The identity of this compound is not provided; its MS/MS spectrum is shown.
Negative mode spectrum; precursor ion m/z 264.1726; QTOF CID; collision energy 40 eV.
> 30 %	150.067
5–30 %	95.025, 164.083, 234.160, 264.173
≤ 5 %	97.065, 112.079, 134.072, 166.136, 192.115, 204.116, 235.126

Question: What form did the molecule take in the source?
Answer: [M-H]-
Question: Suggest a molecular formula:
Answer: C14H23N3O2
Question: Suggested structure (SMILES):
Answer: CC(C)c1nn(C)cc1NC(=O)C1CCCOC1C
Question: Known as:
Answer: 2-methyl-N-[1-methyl-3-(propan-2-yl)-1H-pyrazol-4-yl]oxane-3-carboxamide
